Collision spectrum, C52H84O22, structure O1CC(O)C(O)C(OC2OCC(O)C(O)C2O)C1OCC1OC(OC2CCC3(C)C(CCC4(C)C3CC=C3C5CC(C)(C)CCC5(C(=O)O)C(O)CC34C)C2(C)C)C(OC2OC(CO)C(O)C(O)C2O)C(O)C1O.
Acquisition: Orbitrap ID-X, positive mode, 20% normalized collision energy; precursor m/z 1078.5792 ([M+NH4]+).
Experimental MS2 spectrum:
97.0287 114 C5H5O2+
133.0500 157 C5H9O4+
145.0498 279 C6H9O4+
163.0606 244 C6H11O5+
211.0607 157
229.0713 139 C10H13O6+
247.0820 155 C10H15O7+
259.0816 439 C11H15O7+
265.0921 671 C10H17O8+
295.1030 999 C11H19O9+
325.1135 496 C12H21O10+
455.3520 128 C30H47O3+
